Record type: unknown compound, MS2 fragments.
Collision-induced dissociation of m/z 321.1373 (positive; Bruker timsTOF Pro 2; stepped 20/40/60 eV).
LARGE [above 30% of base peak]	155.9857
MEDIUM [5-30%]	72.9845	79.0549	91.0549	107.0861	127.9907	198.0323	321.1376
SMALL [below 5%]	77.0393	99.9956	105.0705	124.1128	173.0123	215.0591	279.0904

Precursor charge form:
[M+H-H2O]+
Formula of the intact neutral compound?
C17H23ClN2O3
Assigned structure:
CC(C)Oc1ncc(C(=O)NCC2(C3(O)CCC3)CC2)cc1Cl
